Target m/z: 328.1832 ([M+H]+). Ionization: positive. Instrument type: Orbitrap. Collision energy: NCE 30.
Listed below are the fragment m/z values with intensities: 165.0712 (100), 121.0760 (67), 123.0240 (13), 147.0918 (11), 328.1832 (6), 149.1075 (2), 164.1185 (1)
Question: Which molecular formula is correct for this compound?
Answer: C19H22FN3O
Question: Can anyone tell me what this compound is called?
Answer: Azaperone
Question: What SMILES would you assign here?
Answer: O=C(CCCN1CCN(c2ccccn2)CC1)c1ccc(F)cc1
